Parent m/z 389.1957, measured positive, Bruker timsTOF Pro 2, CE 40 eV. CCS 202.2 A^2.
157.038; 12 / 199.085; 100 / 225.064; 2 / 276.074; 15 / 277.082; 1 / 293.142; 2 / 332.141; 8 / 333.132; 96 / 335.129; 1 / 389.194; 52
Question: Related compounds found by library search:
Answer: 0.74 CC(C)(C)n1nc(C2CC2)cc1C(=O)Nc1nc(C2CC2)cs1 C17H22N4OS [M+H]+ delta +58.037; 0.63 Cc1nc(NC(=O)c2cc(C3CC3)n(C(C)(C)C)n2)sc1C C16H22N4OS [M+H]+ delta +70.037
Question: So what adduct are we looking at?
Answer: [M+Na]+
Question: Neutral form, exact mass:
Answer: 366.2056
Question: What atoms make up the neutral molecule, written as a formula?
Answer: C21H26N4O2
Question: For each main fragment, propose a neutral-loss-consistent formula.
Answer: 333.132 C17H18N4NaO2+; 332.141 C20H18N3O2+; 276.074 C14H11N3NaO2+; 199.085 C10H12N2NaO+; 157.038 C7H6N2NaO+
Question: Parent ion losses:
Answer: C4H8 (butene) to 333.132
Question: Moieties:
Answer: amide, benzene ring, pyrazole
Question: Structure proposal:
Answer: CC(C)(C)n1nc(C(=O)Nc2ccccc2C(=O)NC2CC2)cc1C1CC1
